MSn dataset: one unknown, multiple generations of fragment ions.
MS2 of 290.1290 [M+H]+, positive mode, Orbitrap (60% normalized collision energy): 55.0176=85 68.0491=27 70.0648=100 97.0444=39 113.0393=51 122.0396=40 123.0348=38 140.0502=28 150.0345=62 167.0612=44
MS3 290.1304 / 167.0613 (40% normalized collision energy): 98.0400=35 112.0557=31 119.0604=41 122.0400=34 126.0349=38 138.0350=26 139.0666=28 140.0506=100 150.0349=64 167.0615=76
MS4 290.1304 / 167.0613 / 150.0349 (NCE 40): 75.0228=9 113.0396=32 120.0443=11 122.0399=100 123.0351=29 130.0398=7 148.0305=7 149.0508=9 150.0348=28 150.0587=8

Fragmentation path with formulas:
C15H17FN3O2+, minus C7H9NO gives C8H8FN2O+, minus H3N gives C8H5FNO+
So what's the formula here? C15H16FN3O2
Assigned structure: Fc1ccc(OCc2noc(C3CC34CCNC4)n2)cc1
